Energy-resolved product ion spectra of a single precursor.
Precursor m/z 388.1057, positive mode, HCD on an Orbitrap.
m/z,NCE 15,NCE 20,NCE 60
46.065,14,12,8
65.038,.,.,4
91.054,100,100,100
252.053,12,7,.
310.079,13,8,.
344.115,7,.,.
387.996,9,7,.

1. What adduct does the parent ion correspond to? [M+H]+
2. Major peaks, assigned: 252.053 C11H11ClN3O2+, 91.054 C7H7+
3. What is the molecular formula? C19H18ClN3O4
4. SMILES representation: O=C1Nc2nc(Cl)ccc2C2(CCN(C(=O)OCc3ccccc3)CC2)O1
